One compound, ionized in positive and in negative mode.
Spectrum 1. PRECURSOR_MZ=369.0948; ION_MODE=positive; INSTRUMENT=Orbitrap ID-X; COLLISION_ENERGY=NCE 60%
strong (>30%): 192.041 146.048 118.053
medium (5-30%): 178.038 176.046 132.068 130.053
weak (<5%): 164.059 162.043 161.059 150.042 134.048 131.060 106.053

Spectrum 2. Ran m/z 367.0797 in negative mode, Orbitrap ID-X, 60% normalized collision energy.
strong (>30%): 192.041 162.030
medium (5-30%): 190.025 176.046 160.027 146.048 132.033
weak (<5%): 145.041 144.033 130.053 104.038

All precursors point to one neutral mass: 368.0875 from 369.0948 as [M+H]+, 368.0870 from 367.0797 as [M-H]-.
formula: C16H12N6O5
fragments: from the [M+H]+ precursor, 192.041 C8H6N3O3+; 176.046 C8H6N3O2+; 146.048 C8H6N2O+; 130.053 C8H6N2+; 118.053 C7H6N2+
class: Benzimidazoles
smiles: O=[N+]([O-])c1ccc2nc(COCc3nc4ccc([N+](=O)[O-])cc4[nH]3)[nH]c2c1
